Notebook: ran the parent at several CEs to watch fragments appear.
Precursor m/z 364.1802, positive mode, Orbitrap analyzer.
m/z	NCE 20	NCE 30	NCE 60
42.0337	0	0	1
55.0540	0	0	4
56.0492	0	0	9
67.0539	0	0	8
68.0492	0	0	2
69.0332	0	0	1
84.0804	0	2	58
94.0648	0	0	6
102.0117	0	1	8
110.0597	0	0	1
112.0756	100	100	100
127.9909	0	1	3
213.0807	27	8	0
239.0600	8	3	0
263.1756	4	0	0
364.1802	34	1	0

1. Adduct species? [M+H]+
2. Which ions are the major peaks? 213.0807 C8H13N4OS+; 112.0756 C6H10NO+; 84.0804 C5H10N+
3. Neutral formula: C17H25N5O2S
4. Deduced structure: O=C(Nc1nncs1)C1CCN(C(=O)NCC2CC3CCC2C3)CC1
